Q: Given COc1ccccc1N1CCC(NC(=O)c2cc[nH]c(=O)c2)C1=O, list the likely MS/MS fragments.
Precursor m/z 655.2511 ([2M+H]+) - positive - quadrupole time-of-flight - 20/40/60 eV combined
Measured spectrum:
High (>30%) at m/z 328.1302 [C17H18N3O4+].
Mid (5-30%) at m/z 136.0762 [C8H10NO+] 162.0921 [C10H12NO+] 190.0870 [C11H12NO2+] 310.1196 [C17H16N3O3+].
Collision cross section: 252.1
